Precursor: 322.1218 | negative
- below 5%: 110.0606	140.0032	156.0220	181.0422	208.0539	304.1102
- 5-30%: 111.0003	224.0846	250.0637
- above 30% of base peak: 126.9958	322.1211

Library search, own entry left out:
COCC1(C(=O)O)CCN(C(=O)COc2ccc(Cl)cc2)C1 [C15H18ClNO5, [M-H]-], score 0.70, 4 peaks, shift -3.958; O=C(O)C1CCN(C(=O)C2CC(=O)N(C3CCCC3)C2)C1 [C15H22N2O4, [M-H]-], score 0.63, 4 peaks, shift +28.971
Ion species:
[M-H]-
If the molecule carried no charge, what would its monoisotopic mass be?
323.1288
Neutral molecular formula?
C17H22ClNO3
Enter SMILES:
O=C(O)CC1CCCN1Cc1cc(Cl)ccc1OCC1CC1
Instrument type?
Bruker timsTOF Pro 2
CE:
20/40/60 eV combined
Collision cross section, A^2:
178.8
